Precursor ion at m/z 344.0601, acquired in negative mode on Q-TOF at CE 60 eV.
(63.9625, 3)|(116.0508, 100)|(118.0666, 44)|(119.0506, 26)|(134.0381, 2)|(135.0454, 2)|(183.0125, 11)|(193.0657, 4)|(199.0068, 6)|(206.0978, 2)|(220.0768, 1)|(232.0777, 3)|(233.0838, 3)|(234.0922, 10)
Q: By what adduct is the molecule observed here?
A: [M-H]-
Q: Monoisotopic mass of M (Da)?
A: 345.0671
Q: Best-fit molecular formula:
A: C17H15NO5S
Q: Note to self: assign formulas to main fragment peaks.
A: 183.0125 C8H7O3S-, 119.0506 C8H7O-, 118.0666 C8H8N-, 116.0508 C8H6N-
Q: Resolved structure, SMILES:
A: O=C(O)c1cccc2c1N(S(=O)(=O)c1ccc3c(c1)CCO3)CC2
